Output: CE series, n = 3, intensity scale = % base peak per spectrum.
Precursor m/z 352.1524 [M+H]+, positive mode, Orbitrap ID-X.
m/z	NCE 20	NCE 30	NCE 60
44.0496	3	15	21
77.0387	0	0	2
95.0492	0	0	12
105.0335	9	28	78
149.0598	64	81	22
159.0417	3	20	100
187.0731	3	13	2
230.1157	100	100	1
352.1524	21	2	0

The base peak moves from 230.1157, C12H15F3N+, at the lowest energy to 159.0417, C8H6F3+, at the highest.
{"fragments": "230.1157 C12H15F3N+; 187.0731 C10H10F3+; 159.0417 C8H6F3+; 149.0598 C9H9O2+; 105.0335 C7H5O+; 95.0492 C6H7O+; 44.0496 C2H6N+", "formula": "C19H20F3NO2", "smiles": "CC(Cc1cccc(C(F)(F)F)c1)NCCOC(=O)c1ccccc1", "name": "benfluorex"}
